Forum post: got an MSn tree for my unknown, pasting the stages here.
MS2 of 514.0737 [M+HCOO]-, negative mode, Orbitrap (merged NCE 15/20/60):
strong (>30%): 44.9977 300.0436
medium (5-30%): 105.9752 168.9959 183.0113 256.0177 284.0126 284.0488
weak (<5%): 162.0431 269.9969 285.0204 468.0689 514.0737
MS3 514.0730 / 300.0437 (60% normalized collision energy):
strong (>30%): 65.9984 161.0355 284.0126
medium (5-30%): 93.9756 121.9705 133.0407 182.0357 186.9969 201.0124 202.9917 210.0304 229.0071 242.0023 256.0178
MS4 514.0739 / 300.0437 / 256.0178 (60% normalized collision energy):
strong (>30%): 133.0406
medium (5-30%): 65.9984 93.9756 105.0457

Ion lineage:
C23H20N3O7S2-, minus C9H10O4S gives C14H10N3O3S-, minus C2H4O gives C12H6N3O2S-
1. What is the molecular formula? C22H19N3O5S2
2. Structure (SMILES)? COc1cc2ncn(-c3cc(OCc4ccccc4S(C)(=O)=O)c(C#N)s3)c2cc1OC
